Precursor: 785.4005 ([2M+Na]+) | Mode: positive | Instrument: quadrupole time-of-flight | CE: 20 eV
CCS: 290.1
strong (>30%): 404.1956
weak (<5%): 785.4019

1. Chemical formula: C22H27N3O3
